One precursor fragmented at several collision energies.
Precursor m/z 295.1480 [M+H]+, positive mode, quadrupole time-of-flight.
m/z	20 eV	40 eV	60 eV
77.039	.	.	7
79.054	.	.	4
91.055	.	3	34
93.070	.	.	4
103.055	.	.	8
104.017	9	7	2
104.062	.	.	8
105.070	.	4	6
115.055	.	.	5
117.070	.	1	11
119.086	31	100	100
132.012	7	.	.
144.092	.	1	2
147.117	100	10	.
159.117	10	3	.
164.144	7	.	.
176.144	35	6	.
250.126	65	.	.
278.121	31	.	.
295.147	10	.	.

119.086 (C9H11+) becomes the base peak at high energy, while 147.117 (C11H15+) holds that role at low energy.
{"formula": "C15H22N2O2S", "smiles": "Cc1cc(C)cc(CC(C)NC(=O)CSCC(N)=O)c1"}
